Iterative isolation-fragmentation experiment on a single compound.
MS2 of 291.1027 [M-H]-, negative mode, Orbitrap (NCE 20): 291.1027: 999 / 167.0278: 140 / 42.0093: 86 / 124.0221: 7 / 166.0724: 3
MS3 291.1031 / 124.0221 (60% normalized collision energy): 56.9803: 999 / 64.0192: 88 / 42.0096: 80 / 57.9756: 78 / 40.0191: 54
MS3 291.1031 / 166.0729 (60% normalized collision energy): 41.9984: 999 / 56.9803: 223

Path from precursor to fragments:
C12H15N6OS-, minus C6H9N5O gives C6H6NS-
C12H15N6OS-, minus C6H7NS gives C6H8N5O-
Which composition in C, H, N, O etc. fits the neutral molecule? C12H16N6OS
Assigned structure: CC(C)C(NC(=O)c1csc(C2CC2)n1)c1nn[nH]n1
